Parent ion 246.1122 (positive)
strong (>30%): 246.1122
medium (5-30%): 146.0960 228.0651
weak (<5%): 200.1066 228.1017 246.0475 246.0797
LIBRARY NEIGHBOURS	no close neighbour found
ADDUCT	[M+H]+
NEUTRAL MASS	245.1052
FORMULA	C14H15NO3
FRAGMENTS	200.1066 C13H14NO+, 146.0960 C10H12N+
NEUTRAL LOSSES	CH2O2 (formic acid (or H2O + CO)) to 200.1066
SMILES	O=C(O)C1CC(=O)N(c2ccc3c(c2)CCC3)C1
INSTRUMENT	Orbitrap ID-X
COLLISION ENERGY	20% (normalized)
